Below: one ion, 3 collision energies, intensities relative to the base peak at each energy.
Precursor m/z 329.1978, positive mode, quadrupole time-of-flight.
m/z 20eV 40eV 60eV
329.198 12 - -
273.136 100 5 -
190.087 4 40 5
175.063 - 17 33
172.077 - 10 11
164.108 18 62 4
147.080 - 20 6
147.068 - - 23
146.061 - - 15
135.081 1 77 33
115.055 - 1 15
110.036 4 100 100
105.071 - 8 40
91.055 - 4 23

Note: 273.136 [C14H17N4O2+] is the top peak at low CE, replaced by 110.036 [C4H4N3O+] once the energy is high.
Question: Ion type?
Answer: [M+H]+
Question: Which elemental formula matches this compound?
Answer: C18H24N4O2
Question: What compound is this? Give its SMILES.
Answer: COc1cccc2c1CCN(C(=O)Nc1cnn(C(C)(C)C)c1)C2
